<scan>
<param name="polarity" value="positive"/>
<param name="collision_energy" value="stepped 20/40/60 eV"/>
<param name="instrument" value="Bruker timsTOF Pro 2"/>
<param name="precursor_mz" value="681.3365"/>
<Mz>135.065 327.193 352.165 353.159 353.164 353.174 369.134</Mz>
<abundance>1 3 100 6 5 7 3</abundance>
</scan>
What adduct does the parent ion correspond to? [2M+Na]+. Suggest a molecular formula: C18H23N3O3.
